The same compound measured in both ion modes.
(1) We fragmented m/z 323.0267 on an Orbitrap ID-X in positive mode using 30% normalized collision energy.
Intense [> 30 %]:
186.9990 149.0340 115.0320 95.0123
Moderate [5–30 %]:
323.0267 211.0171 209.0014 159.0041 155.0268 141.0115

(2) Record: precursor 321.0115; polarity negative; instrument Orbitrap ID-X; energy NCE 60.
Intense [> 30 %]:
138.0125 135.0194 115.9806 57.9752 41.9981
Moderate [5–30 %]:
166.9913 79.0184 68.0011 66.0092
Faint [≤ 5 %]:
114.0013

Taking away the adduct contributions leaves 322.0194 from 323.0267 as [M+H]+, 322.0188 from 321.0115 as [M-H]-.
formula: C12H10N4O3S2
fragments: from the [M-H]- precursor, 166.9913 C6H3N2O2S-, 135.0194 C6H3N2O2-, 68.0011 C2N2O-, 57.9752 CNS-, 41.9981 CNO-
smiles: C(Sc1nnc(-c2ccco2)o1)C(=O)Nc1nc(C)cs1
name: 2-[[5-(furan-2-yl)-1,3,4-oxadiazol-2-yl]sulfanyl]-N-(4-methyl-1,3-thiazol-2-yl)acetamide
